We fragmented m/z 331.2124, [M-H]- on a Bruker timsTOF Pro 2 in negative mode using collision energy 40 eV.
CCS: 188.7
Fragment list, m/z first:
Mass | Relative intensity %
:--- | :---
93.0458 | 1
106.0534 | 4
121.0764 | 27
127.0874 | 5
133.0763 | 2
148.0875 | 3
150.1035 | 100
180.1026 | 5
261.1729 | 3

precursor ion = C18H27N4O2-
formula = C18H28N4O2
smiles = CCCC(=O)N1CCCCC1C(=O)N1CCC(c2c[nH]cn2)CC1
